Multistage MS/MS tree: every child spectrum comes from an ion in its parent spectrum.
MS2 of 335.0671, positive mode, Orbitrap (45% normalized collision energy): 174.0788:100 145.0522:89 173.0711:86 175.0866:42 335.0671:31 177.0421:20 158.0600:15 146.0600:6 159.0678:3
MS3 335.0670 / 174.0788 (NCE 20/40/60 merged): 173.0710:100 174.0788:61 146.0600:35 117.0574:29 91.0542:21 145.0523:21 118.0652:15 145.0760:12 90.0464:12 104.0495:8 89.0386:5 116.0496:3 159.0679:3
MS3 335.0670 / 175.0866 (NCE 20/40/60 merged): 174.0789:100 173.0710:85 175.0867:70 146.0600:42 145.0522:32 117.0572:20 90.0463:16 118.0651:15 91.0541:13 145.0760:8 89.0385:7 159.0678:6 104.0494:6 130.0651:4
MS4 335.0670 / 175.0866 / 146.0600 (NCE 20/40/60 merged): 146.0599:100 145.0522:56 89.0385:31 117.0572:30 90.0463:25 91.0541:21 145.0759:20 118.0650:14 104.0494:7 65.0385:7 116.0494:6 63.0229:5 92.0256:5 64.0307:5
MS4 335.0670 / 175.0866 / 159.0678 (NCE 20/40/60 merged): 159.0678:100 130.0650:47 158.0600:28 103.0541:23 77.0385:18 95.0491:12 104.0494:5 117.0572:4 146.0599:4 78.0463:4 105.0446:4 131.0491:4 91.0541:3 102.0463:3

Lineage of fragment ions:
C13H14F3N2O3S+, minus C3H4F3O2S gives C10H10N2O+
C13H14F3N2O3S+, minus C3H3F3O2S gives C10H11N2O+, minus CH3N gives C9H8NO+
C13H14F3N2O3S+, minus C3H3F3O2S gives C10H11N2O+, minus H2N gives C10H9NO+
adduct	[M+H]+
formula	C13H13F3N2O3S
smiles	O=S(=O)(CCC(F)(F)F)NCc1cncc(-c2ccco2)c1
